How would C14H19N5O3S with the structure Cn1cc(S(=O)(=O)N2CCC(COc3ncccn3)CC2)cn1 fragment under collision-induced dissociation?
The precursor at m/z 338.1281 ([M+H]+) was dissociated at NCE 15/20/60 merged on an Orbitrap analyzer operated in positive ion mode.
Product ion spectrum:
242.0957 100 C10H16N3O2S+
145.0062 68 C4H5N2O2S+
97.0392 8 C4H5N2O+
42.0336 5 C2H4N+
